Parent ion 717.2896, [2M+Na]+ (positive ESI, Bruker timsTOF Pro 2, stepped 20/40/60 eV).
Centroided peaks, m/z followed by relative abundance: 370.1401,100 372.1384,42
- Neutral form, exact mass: 347.1513
- What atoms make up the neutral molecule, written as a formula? C17H22ClN5O
- Assign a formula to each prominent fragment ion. 370.1401 C17H22ClN5NaO+
